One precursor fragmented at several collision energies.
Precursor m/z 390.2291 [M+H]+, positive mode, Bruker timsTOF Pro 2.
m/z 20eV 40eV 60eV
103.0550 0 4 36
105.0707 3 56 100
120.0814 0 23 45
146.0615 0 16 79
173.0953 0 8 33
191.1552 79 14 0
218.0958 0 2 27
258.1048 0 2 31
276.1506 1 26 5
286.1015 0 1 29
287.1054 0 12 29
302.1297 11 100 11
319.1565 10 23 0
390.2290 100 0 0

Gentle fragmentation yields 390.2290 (C23H28N5O+) as the main ion, while stronger fragmentation makes 105.0707 (C8H9+) the main ion.
Annotated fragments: 319.1565 C19H19N4O+; 302.1297 C19H16N3O+; 287.1054 C18H13N3O+; 286.1015 C18H12N3O+; 191.1552 C12H19N2+; 146.0615 C9H8NO+; 120.0814 C8H10N+; 105.0707 C8H9+
Neutral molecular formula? C23H27N5O
What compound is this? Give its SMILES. Cn1cc(-c2ccccc2)c(NC(=O)NCc2cccc(CN3CCCC3)c2)n1
